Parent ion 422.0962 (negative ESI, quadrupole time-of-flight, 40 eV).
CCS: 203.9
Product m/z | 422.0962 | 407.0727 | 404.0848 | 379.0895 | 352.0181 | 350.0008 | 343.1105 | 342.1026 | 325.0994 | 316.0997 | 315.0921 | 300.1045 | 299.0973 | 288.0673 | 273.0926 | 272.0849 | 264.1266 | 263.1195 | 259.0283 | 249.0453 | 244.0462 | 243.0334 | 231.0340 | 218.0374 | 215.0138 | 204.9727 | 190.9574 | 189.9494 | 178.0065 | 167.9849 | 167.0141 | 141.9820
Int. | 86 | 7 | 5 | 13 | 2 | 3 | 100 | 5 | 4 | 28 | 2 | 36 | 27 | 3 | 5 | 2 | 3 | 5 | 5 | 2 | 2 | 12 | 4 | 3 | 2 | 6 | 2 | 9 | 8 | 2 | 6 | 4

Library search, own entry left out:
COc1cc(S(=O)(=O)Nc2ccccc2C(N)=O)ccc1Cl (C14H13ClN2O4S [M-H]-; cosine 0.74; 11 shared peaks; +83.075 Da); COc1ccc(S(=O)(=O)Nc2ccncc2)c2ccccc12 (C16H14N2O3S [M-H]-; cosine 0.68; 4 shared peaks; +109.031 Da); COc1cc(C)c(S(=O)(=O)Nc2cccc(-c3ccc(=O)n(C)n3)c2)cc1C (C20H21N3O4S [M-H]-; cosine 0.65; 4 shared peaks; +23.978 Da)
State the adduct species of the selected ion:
[M-H]-
Enter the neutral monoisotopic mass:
423.1020
Give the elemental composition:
C19H22ClN3O4S
Key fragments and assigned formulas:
407.0727 C18H18ClN3O4S-, 379.0895 C18H20ClN2O3S-, 343.1105 C18H19N2O3S-
Which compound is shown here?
2-(3-chloro-4-methoxybenzenesulfonamido)-5-(piperidin-1-yl)benzamide
In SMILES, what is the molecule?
O=C(N)c1cc(N2CCCCC2)ccc1NS(=O)(=O)c1ccc(OC)c(Cl)c1
